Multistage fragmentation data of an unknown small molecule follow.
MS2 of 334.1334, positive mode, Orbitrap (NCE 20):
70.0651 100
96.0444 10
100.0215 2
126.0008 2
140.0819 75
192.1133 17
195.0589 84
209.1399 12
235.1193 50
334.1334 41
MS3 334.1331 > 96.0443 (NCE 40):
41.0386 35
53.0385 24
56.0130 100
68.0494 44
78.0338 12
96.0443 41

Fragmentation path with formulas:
C15H20N5O2S+ -(C10H14N4OS)-> C5H6NO+
1. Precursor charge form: [M+H]+
2. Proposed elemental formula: C15H19N5O2S
3. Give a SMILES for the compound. CN(C)c1ccc(OC2CCN(C(=O)Nc3cccs3)C2)nn1
